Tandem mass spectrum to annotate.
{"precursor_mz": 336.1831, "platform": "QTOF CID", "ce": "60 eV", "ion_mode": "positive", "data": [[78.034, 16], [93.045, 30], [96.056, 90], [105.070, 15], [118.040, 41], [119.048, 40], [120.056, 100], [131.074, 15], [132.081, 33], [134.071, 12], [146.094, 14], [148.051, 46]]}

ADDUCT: [M+H]+
NEUTRAL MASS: 335.1746
PRECURSOR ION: C19H22N5O+
FRAGMENTS: 148.051 C7H6N3O+, 132.081 C9H10N+, 120.056 C6H6N3+, 118.040 C6H4N3+, 93.045 C5H5N2+
FORMULA: C19H21N5O
RDBE: 12
GROUPS: amide; aniline nitrogen; benzene ring; pyridine; piperazine
SMILES: C1CN(c2cc(C)ccc2C)CCN1C(=O)c1ccc2nncn2c1
